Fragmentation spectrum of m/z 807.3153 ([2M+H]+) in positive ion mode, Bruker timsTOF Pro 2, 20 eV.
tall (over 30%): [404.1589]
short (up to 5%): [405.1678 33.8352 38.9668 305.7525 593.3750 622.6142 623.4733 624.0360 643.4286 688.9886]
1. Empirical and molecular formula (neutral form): C23H21N3O4
2. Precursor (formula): C46H43N6O8+
